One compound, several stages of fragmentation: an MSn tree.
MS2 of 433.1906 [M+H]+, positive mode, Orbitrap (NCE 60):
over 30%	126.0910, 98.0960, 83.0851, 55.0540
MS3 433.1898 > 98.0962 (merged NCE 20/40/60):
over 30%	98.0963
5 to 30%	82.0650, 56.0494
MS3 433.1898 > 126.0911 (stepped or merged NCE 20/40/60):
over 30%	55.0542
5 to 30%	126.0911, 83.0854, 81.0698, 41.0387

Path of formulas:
C21H29N4O4S+ -(C15H17N3O4S)-> C6H12N+
C21H29N4O4S+ -(C14H17N3O3S)-> C7H12NO+
Question: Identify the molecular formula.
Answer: C21H28N4O4S
Question: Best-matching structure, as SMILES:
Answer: CC1CCN(S(=O)(=O)c2ccc(-c3nnc(C(=O)N4CCCCCC4)o3)cc2)CC1
Question: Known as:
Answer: 1-(5-{4-[(4-METHYLPIPERIDIN-1-YL)SULFONYL]PHENYL}-1,3,4-OXADIAZOLE-2-CARBONYL)AZEPANE
